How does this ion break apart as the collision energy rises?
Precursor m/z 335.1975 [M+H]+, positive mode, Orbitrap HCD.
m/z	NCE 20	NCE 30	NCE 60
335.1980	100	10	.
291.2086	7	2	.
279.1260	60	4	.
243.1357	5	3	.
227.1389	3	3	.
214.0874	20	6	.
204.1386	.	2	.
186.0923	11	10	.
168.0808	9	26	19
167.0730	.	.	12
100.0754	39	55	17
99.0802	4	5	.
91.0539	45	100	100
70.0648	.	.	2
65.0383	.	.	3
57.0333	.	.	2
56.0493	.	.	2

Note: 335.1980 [C18H27N2O4+] is the top peak at low CE, replaced by 91.0539 [C7H7+] once the energy is high.
Question: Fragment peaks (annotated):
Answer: 214.0874 C13H12NO2+, 186.0923 C12H12NO+, 168.0808 C12H10N+, 100.0754 C5H10NO+, 91.0539 C7H7+
Question: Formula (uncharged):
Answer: C18H26N2O4
Question: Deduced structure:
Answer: O=C(OCc1ccccc1)N1CCCC(O)(CN2CCOCC2)C1
